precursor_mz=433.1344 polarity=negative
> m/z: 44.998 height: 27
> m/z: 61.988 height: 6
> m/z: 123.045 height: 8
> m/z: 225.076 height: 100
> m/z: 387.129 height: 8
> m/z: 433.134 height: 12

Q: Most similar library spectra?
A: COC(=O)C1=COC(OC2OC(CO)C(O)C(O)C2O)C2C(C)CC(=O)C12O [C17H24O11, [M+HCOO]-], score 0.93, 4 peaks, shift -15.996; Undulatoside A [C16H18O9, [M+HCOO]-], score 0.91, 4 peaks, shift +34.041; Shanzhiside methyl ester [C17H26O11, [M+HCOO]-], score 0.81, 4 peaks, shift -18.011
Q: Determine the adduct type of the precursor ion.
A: [M+HCOO]-
Q: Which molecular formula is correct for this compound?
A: C17H24O10
Q: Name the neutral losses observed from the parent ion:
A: CH2O2 (formic acid from the adduct) to 387.129
Q: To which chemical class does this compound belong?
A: Lipids and lipid-like molecules > Prenol lipids > Terpene glycosides
Q: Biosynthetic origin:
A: Terpenoids / Monoterpenoids
Q: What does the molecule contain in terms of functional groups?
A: ester; alcohol; methoxy; glycoside
Q: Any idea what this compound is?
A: Geniposide
Q: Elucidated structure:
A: COC(=O)C1=COC(OC2OC(CO)C(O)C(O)C2O)C2C(CO)=CCC12
Q: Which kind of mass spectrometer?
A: Orbitrap ID-X
Q: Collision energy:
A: NCE 15%
